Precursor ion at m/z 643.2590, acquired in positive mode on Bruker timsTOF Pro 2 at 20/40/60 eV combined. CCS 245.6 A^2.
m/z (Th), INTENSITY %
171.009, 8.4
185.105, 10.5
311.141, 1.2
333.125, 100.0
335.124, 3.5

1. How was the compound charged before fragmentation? [2M+Na]+
2. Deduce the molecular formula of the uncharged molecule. C15H22N2O3S
3. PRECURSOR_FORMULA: C30H44N4NaO6S2+
4. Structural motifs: amide, sulfone, aniline nitrogen, benzene ring
5. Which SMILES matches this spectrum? CN1CCN(C(=O)CS(=O)(=O)C(C)C)Cc2ccccc21
